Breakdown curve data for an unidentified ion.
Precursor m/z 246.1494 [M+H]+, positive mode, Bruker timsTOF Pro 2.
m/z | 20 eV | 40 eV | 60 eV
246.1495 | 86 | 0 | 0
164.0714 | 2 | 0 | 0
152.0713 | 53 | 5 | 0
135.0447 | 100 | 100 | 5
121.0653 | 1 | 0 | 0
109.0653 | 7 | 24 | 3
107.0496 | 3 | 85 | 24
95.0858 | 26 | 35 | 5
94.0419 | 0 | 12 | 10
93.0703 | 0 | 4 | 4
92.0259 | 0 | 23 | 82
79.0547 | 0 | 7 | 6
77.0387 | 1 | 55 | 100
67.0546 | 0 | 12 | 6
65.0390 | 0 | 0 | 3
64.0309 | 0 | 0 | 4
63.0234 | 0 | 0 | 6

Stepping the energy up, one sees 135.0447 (C8H7O2+) lose its lead to 77.0387 (C6H5+).
FRAGMENTS	152.0713 C8H10NO2+, 135.0447 C8H7O2+, 109.0653 C7H9O+, 107.0496 C7H7O+, 95.0858 C7H11+, 94.0419 C6H6O+, 92.0259 C6H4O+, 77.0387 C6H5+
FORMULA	C15H19NO2
SMILES	COc1cccc(C(=O)NC2CCCC3CC32)c1
